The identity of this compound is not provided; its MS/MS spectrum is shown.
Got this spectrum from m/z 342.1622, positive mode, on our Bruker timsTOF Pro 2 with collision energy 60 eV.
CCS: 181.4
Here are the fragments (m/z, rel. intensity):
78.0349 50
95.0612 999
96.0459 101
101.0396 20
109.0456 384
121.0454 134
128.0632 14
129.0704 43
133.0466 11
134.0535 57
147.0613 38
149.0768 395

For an [M+H]+ ion, the uncharged species has mass 342.1622 - 1.0073 = 341.1549 Da.
Mass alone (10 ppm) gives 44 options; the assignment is C19H20FN3O2, error +2.8 ppm, RDBE 11.
Fragment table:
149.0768 C10H10F+, loss of C9H11N3O2
147.0613 C10H8F+, loss of C9H13N3O2
134.0535 C9H7F+, loss of C10H14N3O2
129.0704 C10H9+, loss of C9H12FN3O2
121.0454 C8H6F+, loss of C11H15N3O2
109.0456 C7H6F+, loss of C12H15N3O2; fluorobenzyl
Possible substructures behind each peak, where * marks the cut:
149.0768 *C1(c2cccc(F)c2)CCC1
147.0613 *C1(c2cccc(F)c2)CCC1
129.0704 *c1cccc(C2(*)CCC2)c1
Assigned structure O=C(CCNC(=O)C1(c2cccc(F)c2)CCC1)Nc1ccncc1; molecular formula C19H20FN3O2.
